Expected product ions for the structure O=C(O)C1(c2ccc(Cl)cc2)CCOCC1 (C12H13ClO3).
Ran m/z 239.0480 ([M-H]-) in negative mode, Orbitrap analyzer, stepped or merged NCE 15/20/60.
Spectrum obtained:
126.9951:78 151.0314:22 159.0809:85 179.0263:42 191.0707:36 193.0418:844 195.0574:999 239.0473:43
